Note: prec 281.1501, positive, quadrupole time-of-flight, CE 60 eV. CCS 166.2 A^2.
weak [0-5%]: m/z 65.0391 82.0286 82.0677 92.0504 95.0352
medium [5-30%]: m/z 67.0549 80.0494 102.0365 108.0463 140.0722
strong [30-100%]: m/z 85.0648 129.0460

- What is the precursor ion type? [M+H]+
- Formula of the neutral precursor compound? C14H20N2O4
- Structure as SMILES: COCc1cc(C2CN(C(=O)C3OCCC3C)C2)no1
- Name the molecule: rac-5-(methoxymethyl)-3-{1-[(2R,3S)-3-methyloxolane-2-carbonyl]azetidin-3-yl}-1,2-oxazole
